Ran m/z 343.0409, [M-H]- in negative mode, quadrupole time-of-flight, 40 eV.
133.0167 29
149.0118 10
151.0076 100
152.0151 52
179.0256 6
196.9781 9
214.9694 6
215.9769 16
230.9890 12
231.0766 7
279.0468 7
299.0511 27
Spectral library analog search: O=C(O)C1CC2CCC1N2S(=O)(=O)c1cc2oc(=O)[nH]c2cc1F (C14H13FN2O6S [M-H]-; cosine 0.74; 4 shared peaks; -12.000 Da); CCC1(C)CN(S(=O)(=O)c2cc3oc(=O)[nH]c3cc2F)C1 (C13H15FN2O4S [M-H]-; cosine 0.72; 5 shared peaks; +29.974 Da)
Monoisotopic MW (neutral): 344.0478
Which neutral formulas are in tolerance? C13H13FN2O6S (+1.0 ppm), C15H10FN4O3P (+2.1 ppm), C11H11Cl2FN8 (+4.1 ppm), C14H18ClN2O2PS (-9.7 ppm); 131 CHNOPSFCl formulas within 10 ppm
Anyone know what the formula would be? C13H13FN2O6S
What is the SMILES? CC1CN(S(=O)(=O)c2cc3oc(=O)[nH]c3cc2F)CC1C(=O)O
Which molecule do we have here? rac-(3R,4R)-1-[(5-fluoro-2-oxo-2,3-dihydro-1,3-benzoxazol-6-yl)sulfonyl]-4-methylpyrrolidine-3-carboxylic acid
